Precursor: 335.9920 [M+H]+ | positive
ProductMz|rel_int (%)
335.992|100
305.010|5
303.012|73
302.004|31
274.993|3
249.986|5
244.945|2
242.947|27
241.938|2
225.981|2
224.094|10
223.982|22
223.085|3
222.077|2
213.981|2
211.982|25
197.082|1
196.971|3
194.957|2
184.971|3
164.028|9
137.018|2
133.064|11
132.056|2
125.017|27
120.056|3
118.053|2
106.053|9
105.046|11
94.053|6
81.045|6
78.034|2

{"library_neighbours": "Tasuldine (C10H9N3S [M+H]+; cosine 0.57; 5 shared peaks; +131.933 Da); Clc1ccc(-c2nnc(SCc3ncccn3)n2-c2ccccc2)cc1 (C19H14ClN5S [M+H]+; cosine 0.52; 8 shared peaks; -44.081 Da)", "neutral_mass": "334.9840", "formula": "C12H10BrN5S", "precursor_ion": "C12H11BrN5S+", "fragments": "242.947 C7H6BrN3S+, 211.982 C7H7BrN3+, 164.028 C7H6N3S+, 133.064 C7H7N3+, 125.017 C5H5N2S+, 94.053 C5H6N2+, 81.045 C4H5N2+", "groups": "thioether, pyridine, imidazole, pyrimidine, aryl bromide", "smiles": "Cc1nc2[nH]c(SCc3ncccn3)nc2cc1Br", "instrument": "Bruker timsTOF Pro 2", "collision_energy": "stepped 20/40/60 eV", "ccs": "165.1"}
